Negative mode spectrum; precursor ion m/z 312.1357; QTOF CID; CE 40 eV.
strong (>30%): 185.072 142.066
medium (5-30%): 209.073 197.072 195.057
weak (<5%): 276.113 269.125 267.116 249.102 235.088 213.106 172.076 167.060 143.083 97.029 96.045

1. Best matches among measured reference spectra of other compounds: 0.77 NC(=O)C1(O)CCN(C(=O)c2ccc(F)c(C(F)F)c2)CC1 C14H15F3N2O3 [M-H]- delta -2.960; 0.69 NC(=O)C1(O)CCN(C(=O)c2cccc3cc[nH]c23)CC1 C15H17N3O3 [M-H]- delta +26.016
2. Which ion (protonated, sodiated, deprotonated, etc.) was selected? [M-H]-
3. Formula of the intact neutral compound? C17H19N3O3
4. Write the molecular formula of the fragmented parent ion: C17H18N3O3-
5. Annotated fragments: 267.116 C16H15N2O2-; 235.088 C15H11N2O-; 209.073 C13H9N2O-; 197.072 C12H9N2O-; 195.057 C12H7N2O-; 185.072 C11H9N2O-; 172.076 C11H10NO-; 142.066 C10H8N-
6. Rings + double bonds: 10
7. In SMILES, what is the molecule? Cc1c(C(=O)N2CCC(O)(C(N)=O)CC2)cnc2ccccc12
